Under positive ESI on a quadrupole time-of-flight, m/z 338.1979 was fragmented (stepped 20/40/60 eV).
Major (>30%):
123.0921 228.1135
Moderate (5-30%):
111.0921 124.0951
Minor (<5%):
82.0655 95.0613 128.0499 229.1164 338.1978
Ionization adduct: [M+H]+. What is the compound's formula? C19H23N5O. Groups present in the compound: amide; benzene ring; pyridine; pyrazole. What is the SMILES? CCNC(=O)c1cc(NCc2cn(C)nc2CC)nc2ccccc12.
